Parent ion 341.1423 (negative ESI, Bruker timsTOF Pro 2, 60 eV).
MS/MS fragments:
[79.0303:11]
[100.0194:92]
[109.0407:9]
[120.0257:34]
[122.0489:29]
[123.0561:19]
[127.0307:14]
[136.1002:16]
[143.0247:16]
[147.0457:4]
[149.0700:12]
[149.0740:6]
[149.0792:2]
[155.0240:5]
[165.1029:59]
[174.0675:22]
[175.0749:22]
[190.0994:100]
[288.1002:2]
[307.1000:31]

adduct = [M-H]-
formula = C18H19FN4O2
fragments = 165.1029 C9H13N2O-, 120.0257 C7H3FN-, 100.0194 C7H2N-
smiles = Cc1nc(C(C)(C)C)[nH]c(=O)c1C(=O)NCc1ccc(C#N)cc1F
